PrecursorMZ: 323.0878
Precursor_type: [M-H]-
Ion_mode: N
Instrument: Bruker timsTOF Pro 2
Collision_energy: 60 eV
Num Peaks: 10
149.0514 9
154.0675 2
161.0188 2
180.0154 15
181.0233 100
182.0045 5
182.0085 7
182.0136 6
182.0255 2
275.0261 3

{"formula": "C15H17FN2O3S", "fragments": "181.0233 C8H6FN2S-", "smiles": "COC(=O)CC(C)CC(=O)Nc1nc2c(C)c(F)ccc2s1"}
